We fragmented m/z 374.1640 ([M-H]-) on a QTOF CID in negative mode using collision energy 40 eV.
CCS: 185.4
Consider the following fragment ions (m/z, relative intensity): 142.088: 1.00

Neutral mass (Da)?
375.1707
Candidate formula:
C18H22FN5O3
Which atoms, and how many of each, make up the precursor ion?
C18H21FN5O3-
Write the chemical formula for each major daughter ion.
142.088 C7H12NO2-
Translate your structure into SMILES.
C1(C)CC(C(=O)O)CN(C(=O)NCc2ncn(Cc3cccc(F)c3)n2)C1
Which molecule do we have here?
1-[({1-[(3-fluorophenyl)methyl]-1H-1,2,4-triazol-3-yl}methyl)carbamoyl]-5-methylpiperidine-3-carboxylic acid
